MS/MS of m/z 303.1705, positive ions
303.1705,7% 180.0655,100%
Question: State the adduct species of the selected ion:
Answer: [M+H]+
Question: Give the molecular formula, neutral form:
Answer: C17H22N2O3
Question: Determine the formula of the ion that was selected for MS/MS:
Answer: C17H23N2O3+
Question: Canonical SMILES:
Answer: COc1cn(CC(=O)NCC2CC3C=CC2C3)c(C)cc1=O
Question: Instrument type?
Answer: Orbitrap ID-X
Question: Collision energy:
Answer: NCE 20%
